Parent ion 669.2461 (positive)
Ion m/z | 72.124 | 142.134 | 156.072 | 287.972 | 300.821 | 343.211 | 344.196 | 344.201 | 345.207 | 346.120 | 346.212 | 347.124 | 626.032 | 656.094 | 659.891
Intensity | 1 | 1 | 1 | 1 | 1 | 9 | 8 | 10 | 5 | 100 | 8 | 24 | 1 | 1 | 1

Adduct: [2M+Na]+
Formula: C17H22ClNO3
Precursor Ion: C34H44Cl2N2NaO6+
Groups: amide, alcohol, benzene ring, morpholine, aryl chloride
Name: 1-[2-(4-chlorophenyl)morpholin-4-yl]-3-cyclopropyl-3-hydroxybutan-1-one
Smiles: C1(C(C)(O)CC(=O)N2CCOC(c3ccc(Cl)cc3)C2)CC1
Instrument: Bruker timsTOF Pro 2
Collision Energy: stepped 20/40/60 eV
Ccs: 279.6
